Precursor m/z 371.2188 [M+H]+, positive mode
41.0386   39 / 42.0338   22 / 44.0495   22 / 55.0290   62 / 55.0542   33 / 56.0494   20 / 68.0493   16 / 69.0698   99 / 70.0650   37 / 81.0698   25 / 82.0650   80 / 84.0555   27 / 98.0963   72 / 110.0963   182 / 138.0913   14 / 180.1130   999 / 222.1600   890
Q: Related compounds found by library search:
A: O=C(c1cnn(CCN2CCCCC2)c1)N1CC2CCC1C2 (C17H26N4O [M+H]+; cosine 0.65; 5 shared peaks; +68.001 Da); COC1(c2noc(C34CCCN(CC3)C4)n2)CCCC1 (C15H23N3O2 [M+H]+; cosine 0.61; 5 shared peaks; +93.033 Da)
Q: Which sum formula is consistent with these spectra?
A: C19H26N6O2
Q: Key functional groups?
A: tertiary amine; piperidine; imidazole
Q: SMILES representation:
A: Cc1cn2nc(OCC3CCN(Cc4nc(C(C)C)no4)CC3)ccc2n1
Q: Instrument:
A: Orbitrap ID-X, MSn scans merged into one pseudo-MS2
Q: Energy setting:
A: merged NCE 15/20/40/60
